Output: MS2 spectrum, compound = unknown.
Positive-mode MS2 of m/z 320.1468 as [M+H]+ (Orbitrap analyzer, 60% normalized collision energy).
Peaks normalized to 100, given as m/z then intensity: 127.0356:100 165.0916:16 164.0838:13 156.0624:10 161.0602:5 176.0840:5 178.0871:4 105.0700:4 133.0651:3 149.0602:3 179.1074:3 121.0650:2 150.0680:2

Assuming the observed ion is [M+H]+, M is 320.1468 - 1.0073 = 319.1395 Da.
formula_candidates=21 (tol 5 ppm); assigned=C18H19F2NO2; error=+3.6 ppm; rdbe=9
Fragment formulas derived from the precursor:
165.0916 C10H13O2+, loss of C8H7F2N
164.0838 C10H12O2+, loss of C8H8F2N
161.0602 C10H9O2+, loss of C8H11F2N
156.0624 C8H8F2N+, loss of C10H12O2
127.0356 C7H5F2+, loss of C11H15NO2
Which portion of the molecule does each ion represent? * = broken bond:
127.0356 *Cc1cc(F)cc(F)c1
Everything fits COc1cc2c(cc1OC)CN(Cc1cc(F)cc(F)c1)CC2, a C18H19F2NO2 molecule.
